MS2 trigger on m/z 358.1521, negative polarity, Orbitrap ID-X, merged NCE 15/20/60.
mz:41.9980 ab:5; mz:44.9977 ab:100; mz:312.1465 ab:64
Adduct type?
[M+HCOO]-
Formulas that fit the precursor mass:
C16H19N5O2 (+0.1 ppm), C12H24FNO7 (+0.7 ppm), C13H23ClF3N3 (+2.0 ppm), C11H20ClN9 (+2.8 ppm), C11H22F3N5S (-2.9 ppm); 12 CHNOPSFCl formulas within 5 ppm
Which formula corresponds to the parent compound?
C16H19N5O2
Can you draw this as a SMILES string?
CN(C)c1ccnc(CNC(=O)CNC(=O)c2ccccc2)n1
